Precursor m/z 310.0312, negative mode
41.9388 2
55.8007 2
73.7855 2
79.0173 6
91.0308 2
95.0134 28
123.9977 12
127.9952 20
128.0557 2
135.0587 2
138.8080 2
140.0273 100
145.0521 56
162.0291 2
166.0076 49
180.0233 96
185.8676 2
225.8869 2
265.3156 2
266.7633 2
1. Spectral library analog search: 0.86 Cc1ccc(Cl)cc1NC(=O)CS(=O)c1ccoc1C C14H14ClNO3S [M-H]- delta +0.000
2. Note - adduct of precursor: [M-H]-
3. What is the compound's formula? C14H14ClNO3S
4. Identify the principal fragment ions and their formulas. 180.0233 C9H7ClNO-, 166.0076 C8H5ClNO-, 145.0521 C9H7NO-, 140.0273 C7H7ClN-, 79.0173 C5H3O-
5. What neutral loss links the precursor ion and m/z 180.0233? C5H6O2S
6. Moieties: amide; benzene ring; furan; aryl chloride
7. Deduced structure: Cc1cc(Cl)ccc1NC(=O)CS(=O)c1ccoc1C
8. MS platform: Bruker timsTOF Pro 2
9. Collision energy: 60 eV
10. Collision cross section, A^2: 167.4
